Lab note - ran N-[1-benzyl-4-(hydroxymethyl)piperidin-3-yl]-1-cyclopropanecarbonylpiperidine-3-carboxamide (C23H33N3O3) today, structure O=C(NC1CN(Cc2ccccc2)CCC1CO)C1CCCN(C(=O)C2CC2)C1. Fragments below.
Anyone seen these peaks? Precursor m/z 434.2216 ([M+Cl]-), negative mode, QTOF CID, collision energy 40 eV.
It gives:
[
> m=301.192;h=1.00
> m=313.191;h=0.59
> m=398.246;h=0.53
> m=110.061;h=0.10
> m=200.111;h=0.10
> m=195.114;h=0.08
]
